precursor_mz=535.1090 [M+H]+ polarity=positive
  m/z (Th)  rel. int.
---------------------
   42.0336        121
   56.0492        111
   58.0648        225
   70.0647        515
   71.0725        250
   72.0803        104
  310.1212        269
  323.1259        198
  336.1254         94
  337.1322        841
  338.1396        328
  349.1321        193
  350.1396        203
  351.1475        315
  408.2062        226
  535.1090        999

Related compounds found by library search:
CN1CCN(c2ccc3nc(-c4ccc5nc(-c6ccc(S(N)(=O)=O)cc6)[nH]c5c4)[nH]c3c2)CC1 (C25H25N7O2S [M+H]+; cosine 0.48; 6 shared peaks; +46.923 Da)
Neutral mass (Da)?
534.1029
Empirical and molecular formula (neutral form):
C25H23IN6
Which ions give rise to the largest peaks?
351.1475 C22H17N5+; 338.1396 C21H16N5+; 337.1322 C21H15N5+; 310.1212 C20H14N4+; 70.0647 C4H8N+
Putative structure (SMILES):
CN1CCN(c2ccc3nc(-c4ccc5nc(-c6ccccc6I)[nH]c5c4)[nH]c3c2)CC1
Give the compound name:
ortho-iodoHoechst 33258
Instrument:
Orbitrap ID-X
Collision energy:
stepped or merged NCE 20/60
